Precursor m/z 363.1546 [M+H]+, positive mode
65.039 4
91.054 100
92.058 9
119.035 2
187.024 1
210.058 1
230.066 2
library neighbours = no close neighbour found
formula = C17H17F3N6
precursor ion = C17H18F3N6+
fragments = 91.054 C7H7+; 65.039 C5H5+
diagnostic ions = 91.054 = benzyl/tropylium
rdbe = 11
name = 6-(4-benzylpiperazin-1-yl)-2-(trifluoromethyl)-9H-purine
smiles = FC(F)(F)c1nc(N2CCN(Cc3ccccc3)CC2)c2nc[nH]c2n1
instrument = Bruker timsTOF Pro 2
collision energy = 60 eV
ccs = 187.0
